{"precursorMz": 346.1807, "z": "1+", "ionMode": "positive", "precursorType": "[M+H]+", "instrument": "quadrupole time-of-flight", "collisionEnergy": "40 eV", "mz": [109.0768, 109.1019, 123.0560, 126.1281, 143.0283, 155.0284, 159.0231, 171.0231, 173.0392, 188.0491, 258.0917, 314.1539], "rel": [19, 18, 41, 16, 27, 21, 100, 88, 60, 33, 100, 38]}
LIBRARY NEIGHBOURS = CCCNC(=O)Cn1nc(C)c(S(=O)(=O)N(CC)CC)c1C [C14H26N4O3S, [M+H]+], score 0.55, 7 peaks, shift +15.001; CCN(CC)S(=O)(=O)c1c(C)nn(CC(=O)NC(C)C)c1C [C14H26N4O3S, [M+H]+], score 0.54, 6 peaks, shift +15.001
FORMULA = C15H27N3O4S
FRAGMENTS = 314.1539 C14H24N3O3S+, 258.0917 C10H16N3O3S+, 188.0491 C6H10N3O2S+, 155.0284 C6H7N2OS+, 143.0283 C5H7N2OS+, 123.0560 C6H7N2O+, 109.1019 C8H13+, 109.0768 C6H9N2+
RDBE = 4
GROUPS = methoxy; sulfonamide; pyrazole
SMILES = O=S(=O)(NC1CC(C)(C)OC1(C)C)c1c(C)nn(COC)c1C
